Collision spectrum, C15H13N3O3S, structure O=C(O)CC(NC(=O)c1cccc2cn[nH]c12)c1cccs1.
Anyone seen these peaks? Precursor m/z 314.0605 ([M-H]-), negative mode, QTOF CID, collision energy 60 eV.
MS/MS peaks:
abundant (above 30% of base peak) at m/z 115.0302 117.0462 142.0418.
less abundant (5-30%) at m/z 82.9962.
low abundance (below 5%) at m/z 109.0122 160.0543.
CCS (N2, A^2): 172.5
